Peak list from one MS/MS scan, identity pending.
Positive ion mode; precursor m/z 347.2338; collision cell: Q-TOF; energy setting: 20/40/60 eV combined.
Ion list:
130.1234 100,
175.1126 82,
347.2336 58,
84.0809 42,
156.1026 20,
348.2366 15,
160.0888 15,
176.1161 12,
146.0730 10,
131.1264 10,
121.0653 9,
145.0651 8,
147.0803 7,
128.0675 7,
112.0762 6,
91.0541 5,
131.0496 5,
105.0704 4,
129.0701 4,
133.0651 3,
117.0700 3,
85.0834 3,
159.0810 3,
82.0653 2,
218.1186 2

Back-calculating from [M+H]+, 347.2338 - 1.0073 yields a neutral mass of 346.2265 Da.
How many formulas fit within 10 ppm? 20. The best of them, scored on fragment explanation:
C20H30N2O3 +2.5 ppm, 91%
C14H31N6O2P +5.5 ppm, 59%
C13H27FN8O2 +7.0 ppm, 57%
C15H28F2N6O -7.9 ppm, 52%
The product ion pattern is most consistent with C20H30N2O3 (mass error +2.5 ppm, RDBE 7).
Main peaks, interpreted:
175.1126 C12H15O+, loss of C8H16N2O2
160.0888 C11H12O+, loss of C9H19N2O2
156.1026 C8H14NO2+, loss of C12H17NO
130.1234 C7H16NO+, loss of C13H15NO2
84.0809 C5H10N+, loss of C15H21NO3
Pieces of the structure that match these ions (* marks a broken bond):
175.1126 *CC1CCCc2cc(OC)ccc21
160.0888 *C1CCCc2cc(OC)ccc21
156.1026 *C(=O)N1CCC(COCC)C1
130.1234 *N1CCC(COCC)C1
Assigned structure CCOCC1CCN(C(=O)NCC2CCCc3cc(OC)ccc32)C1; molecular formula C20H30N2O3.
